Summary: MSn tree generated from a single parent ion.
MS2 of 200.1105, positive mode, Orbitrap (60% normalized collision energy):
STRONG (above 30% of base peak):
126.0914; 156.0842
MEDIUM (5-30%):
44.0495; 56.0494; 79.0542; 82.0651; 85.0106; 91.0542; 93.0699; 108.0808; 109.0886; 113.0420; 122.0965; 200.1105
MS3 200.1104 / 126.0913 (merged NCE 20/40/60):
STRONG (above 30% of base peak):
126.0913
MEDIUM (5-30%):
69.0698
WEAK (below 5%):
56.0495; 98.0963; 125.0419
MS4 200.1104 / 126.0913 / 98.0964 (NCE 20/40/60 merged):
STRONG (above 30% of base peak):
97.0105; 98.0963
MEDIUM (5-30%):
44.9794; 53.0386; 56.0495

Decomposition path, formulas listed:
C10H18NOS+, minus C3H6S gives C7H12NO+, minus CO gives C6H12N+
1. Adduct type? [M+H]+
2. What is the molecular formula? C10H17NOS
3. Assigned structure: CC1OC2(CS1)CN1CCC2CC1
4. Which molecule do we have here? Cevimeline
